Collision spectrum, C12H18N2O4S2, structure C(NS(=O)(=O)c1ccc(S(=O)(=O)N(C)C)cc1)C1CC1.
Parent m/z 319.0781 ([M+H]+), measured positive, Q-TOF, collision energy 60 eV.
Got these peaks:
**S [>30%]** 75.0234 [C6H3+] 127.0538 128.0627
**M [5-30%]** 74.0154 [C6H2+] 77.0393 [C6H5+] 91.0548 103.0537 104.0506 115.0548 117.0580 130.0665
**W [<5%]** 73.0068 [C6H+] 90.0335 106.0652 108.0422 118.0646
CCS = 177.2
